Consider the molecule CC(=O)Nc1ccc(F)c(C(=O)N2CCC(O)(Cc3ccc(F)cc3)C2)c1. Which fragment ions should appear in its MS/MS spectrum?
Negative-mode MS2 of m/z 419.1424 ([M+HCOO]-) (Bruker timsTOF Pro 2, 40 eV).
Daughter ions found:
109.0460	77
159.0563	60
188.0588	52
189.0667	178
201.0668	107
215.0825	251
243.0776	999
263.0835	264
